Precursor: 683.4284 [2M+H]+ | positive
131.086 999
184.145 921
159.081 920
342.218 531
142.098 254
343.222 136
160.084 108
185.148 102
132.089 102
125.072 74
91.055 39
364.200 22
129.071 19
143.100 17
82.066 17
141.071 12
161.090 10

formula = C20H27N3O2
fragments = 184.145 C9H18N3O+, 159.081 C11H11O+, 131.086 C10H11+
rdbe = 9
groups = amide, urea, benzene ring, piperidine
smiles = CC(C)N1C(=O)NC2CN(C(=O)c3ccccc3C3(C)CC3)CCC21
instrument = Bruker timsTOF Pro 2
collision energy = 60 eV
ccs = 256.3
